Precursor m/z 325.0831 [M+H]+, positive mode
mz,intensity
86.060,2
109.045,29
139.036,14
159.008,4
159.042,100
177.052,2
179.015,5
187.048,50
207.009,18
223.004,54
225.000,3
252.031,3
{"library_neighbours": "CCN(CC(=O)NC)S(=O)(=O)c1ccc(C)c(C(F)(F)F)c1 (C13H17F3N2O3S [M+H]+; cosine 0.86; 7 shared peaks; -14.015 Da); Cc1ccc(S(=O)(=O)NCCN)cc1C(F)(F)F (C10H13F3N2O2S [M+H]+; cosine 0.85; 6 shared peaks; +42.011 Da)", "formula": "C12H15F3N2O3S", "fragments": "223.004 C8H6F3O2S+, 207.009 C8H6F3OS+, 159.042 C8H6F3+", "smiles": "CNC(=O)CCNS(=O)(=O)c1ccc(CC(F)(F)F)cc1", "instrument": "Bruker timsTOF Pro 2", "collision_energy": "40 eV", "ccs": "171.3"}
